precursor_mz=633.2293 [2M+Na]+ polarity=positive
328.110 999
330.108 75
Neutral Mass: 305.1198
Formula: C15H19N3O2S
Instrument: Bruker timsTOF Pro 2
Collision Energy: 20 eV
Ccs: 258.0
